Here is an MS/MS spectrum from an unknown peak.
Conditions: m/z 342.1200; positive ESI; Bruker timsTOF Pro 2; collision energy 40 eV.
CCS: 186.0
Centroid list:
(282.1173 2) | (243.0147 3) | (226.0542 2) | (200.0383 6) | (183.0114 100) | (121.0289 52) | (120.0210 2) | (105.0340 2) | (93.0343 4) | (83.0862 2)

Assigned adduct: [M+H]+. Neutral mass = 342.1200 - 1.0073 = 341.1127 Da.
Elemental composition C16H23NO3S2 (+2.3 ppm, RDBE 6), picked from 63 formulas within 10 ppm.
Fragment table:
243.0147 C10H11O3S2+, loss of C6H13N
200.0383 C8H10NO3S+, loss of C8H14S
183.0114 C8H7O3S+, loss of C8H17NS
Pieces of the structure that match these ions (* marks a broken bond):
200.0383 *N(*)C(=O)c1ccc(S(C)(=O)=O)cc1
183.0114 *C(=O)c1ccc(S(C)(=O)=O)cc1
Assigned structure CCC1(CC)CN(C(=O)c2ccc(S(C)(=O)=O)cc2)CCS1; molecular formula C16H23NO3S2.
